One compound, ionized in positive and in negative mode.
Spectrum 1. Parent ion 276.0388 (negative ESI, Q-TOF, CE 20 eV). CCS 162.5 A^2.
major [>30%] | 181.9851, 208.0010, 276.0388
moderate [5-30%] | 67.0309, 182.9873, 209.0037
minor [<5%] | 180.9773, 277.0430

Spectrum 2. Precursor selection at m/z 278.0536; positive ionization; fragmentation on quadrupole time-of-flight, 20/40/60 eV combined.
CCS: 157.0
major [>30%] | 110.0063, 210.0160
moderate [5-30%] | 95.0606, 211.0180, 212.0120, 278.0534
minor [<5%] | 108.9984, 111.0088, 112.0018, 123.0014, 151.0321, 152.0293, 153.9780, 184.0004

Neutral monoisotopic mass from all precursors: 277.0461 from 276.0388 as [M-H]-, 277.0463 from 278.0536 as [M+H]+.
1. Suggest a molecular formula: C11H11N5S2
2. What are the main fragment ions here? from the [M-H]- precursor, 208.0010 C8H6N3S2-, 181.9851 C6H4N3S2-, 180.9773 C6H3N3S2-, 67.0309 C3H3N2-
3. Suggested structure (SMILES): c1ccn(CCSc2nnc(-c3cccs3)[nH]2)n1
